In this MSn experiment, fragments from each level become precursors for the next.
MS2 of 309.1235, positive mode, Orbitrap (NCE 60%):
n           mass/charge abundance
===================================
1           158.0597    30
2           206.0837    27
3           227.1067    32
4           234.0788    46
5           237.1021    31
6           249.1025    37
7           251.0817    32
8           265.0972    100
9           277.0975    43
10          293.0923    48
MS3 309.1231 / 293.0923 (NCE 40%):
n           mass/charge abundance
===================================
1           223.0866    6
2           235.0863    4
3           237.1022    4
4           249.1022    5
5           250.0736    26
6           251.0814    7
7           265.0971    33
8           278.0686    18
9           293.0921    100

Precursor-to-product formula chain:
C18H17N2O3+, minus CH4 gives C17H13N2O3+
Which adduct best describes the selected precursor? [M+H]+
Which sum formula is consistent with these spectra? C18H16N2O3
Which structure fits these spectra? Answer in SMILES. COc1ccc(-c2cncnc2-c2ccc(OC)cc2O)cc1
Name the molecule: 5-methoxy-2-[5-(4-methoxyphenyl)pyrimidin-4-yl]phenol
